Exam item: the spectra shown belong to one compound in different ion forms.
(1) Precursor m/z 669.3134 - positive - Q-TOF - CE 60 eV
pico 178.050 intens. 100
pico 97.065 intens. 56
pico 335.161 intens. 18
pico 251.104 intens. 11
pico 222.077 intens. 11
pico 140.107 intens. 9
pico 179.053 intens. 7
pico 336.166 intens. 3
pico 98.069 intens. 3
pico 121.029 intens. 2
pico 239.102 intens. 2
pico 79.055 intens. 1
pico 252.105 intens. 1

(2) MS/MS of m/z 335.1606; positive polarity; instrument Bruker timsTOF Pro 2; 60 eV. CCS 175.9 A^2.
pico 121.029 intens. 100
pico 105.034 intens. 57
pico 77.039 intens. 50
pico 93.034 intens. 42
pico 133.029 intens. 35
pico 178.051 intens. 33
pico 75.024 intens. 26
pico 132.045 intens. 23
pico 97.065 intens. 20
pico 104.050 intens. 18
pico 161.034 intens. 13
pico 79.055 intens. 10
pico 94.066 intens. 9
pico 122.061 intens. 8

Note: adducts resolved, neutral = 334.1531 from 669.3134 as [2M+H]+, 334.1533 from 335.1606 as [M+H]+.
Which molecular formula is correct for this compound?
C17H22N2O5
Top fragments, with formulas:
from the [M+H]+ precursor, 133.029 C8H5O2+, 121.029 C7H5O2+, 105.034 C7H5O+, 93.034 C6H5O+, 77.039 C6H5+
Elucidated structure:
NC(=O)COc1cccc(C(=O)N2CCOC3(CCCOC3)C2)c1
